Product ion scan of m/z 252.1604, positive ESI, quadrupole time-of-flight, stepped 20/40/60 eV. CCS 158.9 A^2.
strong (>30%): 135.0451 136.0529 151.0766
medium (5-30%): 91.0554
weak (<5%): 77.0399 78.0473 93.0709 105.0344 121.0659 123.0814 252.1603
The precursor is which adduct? [M+H]+. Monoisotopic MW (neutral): 251.1521. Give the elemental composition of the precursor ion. C14H22NO3+. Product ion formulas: 151.0766 C9H11O2+, 136.0529 C8H8O2+, 135.0451 C8H7O2+. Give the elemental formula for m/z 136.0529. C8H8O2+. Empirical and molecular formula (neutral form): C14H21NO3. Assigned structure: COc1cccc(CNC2CCOCC2)c1OC.
